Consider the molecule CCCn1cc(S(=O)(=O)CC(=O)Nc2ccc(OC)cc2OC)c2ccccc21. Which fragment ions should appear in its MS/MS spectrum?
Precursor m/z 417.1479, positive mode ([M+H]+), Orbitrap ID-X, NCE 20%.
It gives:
STRONG (>30%):
154.0860,172.1120,335.1750
MEDIUM (5-30%):
159.1041,194.0811,222.0584,304.1570,399.1369,417.1471
WEAK (<5%):
153.0782,163.0626,200.1069,258.0427
